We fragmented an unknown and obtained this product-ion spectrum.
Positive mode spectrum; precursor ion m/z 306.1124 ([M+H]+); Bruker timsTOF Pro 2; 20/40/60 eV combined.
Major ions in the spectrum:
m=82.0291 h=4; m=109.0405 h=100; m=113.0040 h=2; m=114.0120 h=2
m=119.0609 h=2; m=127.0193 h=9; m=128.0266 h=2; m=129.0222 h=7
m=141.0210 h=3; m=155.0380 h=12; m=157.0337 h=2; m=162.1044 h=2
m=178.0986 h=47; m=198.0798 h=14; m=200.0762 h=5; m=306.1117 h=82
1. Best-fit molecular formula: C14H16ClN5O
2. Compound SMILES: Cc1[nH]ncc1C(=O)N1CCN(c2ccncc2Cl)CC1
